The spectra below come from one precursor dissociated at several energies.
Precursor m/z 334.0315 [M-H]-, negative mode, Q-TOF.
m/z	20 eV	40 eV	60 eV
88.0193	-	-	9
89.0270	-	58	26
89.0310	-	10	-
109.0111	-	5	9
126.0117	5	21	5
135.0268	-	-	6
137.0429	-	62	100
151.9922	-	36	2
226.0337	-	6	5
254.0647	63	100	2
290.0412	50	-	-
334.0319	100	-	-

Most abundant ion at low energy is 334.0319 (C16H13ClNO3S-); at high energy it is 137.0429 (C8H9S-).
For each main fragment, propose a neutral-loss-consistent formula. 290.0412 C15H13ClNOS-; 254.0647 C15H12NOS-; 151.9922 C7H3ClNO-; 137.0429 C8H9S-; 126.0117 C6H5ClN-; 89.0270 C6H3N-. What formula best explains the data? C16H14ClNO3S. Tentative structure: O=C(O)c1ccc(Cl)c(NC(=O)c2cc3c(s2)CCCC3)c1. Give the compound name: 4-chloro-3-(4,5,6,7-tetrahydro-1-benzothiophene-2-amido)benzoic acid.
